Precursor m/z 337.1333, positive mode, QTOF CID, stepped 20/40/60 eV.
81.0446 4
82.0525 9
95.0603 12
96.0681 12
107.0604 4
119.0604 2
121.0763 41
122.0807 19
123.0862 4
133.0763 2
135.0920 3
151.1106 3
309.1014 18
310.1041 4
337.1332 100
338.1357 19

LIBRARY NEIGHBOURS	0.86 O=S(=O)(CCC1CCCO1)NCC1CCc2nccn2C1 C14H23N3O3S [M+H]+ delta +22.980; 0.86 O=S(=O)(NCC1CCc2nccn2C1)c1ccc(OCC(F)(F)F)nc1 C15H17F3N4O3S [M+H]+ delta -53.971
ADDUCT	[M+H]+
CANDIDATE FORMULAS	C15H20N4O3S (+1.2 ppm), C16H13FN8 (+3.9 ppm), C12H21ClF4N2O2 (+9.7 ppm); 64 CHNOPSFCl formulas within 10 ppm
FORMULA	C15H20N4O3S
FRAGMENTS	309.1014 C13H17N4O3S+, 121.0763 C7H9N2+, 95.0603 C5H7N2+
NEUTRAL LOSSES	C2H4 (ethylene) to 309.1014
GROUPS	sulfonamide; pyridine; imidazole
NAME	6-ethoxy-N-({5H,6H,7H,8H-imidazo[1,2-a]pyridin-6-yl}methyl)pyridine-3-sulfonamide
SMILES	CCOc1ccc(S(=O)(=O)NCC2CCc3nccn3C2)cn1
